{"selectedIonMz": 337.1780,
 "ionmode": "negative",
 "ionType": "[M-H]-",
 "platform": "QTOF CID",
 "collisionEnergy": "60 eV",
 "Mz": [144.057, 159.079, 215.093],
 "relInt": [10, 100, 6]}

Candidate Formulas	C18H22N6O (-0.7 ppm), C20H31ClS (+5.3 ppm), C22H26O3 (-8.6 ppm); 34 CHNOPSFCl formulas within 10 ppm
Formula	C18H22N6O
Precursor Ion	C18H21N6O-
Smiles	CN(C)c1nc2cc(C(=O)N3CCCCC3c3cc[nH]n3)ccc2[nH]1
